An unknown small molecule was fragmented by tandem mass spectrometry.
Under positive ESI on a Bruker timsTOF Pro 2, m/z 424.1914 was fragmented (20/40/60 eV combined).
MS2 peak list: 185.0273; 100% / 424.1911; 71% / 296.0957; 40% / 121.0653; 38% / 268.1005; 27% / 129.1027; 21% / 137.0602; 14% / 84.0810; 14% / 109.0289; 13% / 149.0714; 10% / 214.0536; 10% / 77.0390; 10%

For [M+H]+ the neutral molecule weighs 424.1914 - 1.0073 = 423.1841.
Of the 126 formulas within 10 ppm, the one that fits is C20H29N3O5S (+3.1 ppm, RDBE 8).
Observed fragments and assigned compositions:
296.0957 C14H18NO4S+, loss of C6H12N2O
268.1005 C13H18NO3S+, loss of C7H12N2O2
185.0273 C8H9O3S+, loss of C12H21N3O2
137.0602 C8H9O2+, loss of C12H21N3O3S
129.1027 C6H13N2O+, loss of C14H17NO4S
121.0653 C8H9O+, loss of C12H21N3O4S
84.0810 C5H10N+, loss of C15H20N2O5S; tetrahydropyridinium (piperidine type)
Likely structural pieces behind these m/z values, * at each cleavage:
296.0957 *C(=O)C1CCN(S(=O)(=O)c2ccc(OCC)cc2)CC1
268.1005 *C1CCN(S(=O)(=O)c2ccc(OCC)cc2)CC1
185.0273 *S(=O)(=O)c1ccc(OCC)cc1
129.1027 *NC1C(=O)NCCC1C
Pretty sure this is CCOc1ccc(S(=O)(=O)N2CCC(C(=O)NC3C(=O)NCCC3C)CC2)cc1 - formula checks out as C20H29N3O5S.
